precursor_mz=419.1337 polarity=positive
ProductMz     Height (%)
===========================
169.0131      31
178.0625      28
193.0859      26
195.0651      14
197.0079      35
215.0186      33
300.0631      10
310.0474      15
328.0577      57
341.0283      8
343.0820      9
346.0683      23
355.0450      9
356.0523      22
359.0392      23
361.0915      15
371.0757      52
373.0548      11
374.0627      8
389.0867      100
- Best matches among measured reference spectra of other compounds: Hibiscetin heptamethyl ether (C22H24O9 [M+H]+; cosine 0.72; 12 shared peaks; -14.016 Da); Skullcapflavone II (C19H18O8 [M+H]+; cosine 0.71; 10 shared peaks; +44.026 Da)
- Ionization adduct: [M+H]+
- Formula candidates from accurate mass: C21H22O9 (+0.1 ppm), C27H24Cl2 (+2.2 ppm), C14H20ClFN8O4 (-3.8 ppm), C22H24ClFN2OS (-4.2 ppm); 110 CHNOPSFCl formulas within 5 ppm
- What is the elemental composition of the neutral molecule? C21H22O9
- Label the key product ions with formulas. 389.0867 C19H17O9+; 371.0757 C19H15O8+; 361.0915 C18H17O8+; 343.0820 C18H15O7+; 195.0651 C10H11O4+; 193.0859 C11H13O3+; 178.0625 C10H10O3+
- Classification: Phenylpropanoids and polyketides / Flavonoids
- Enter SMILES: COc1cc(-c2cc(=O)c3c(O)c(OC)c(OC)c(OC)c3o2)cc(OC)c1OC
- Identify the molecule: Gardenin A
- Which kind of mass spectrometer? Orbitrap ID-X
- Which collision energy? NCE 60%
